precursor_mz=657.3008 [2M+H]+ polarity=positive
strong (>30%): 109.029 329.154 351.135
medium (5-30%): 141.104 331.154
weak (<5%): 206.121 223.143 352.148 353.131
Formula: C15H24N2O4S
Which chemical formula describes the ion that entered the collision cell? C30H49N4O8S2+
Fragment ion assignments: 141.104 C7H13N2O+, 109.029 C6H5O2+
Ring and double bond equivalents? 5
2D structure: Cc1occc1C(=O)N1CCCC(CNS(=O)(=O)C(C)C)C1
Instrument: Bruker timsTOF Pro 2
CE: 20/40/60 eV combined
Collision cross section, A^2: 243.0
